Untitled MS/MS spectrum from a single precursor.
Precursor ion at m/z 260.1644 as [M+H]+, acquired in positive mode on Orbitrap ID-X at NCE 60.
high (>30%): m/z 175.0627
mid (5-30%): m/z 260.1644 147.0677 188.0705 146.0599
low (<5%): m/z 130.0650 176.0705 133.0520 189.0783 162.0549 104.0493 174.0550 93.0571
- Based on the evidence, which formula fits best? C16H21NO2
- In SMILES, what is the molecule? CCCCCCCc1[nH]c2ccccc2c(=O)c1O
- Which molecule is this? 2-HEPTYL-3-HYDROXY-4-QUINOLONE
- Which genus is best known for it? Pseudomonas
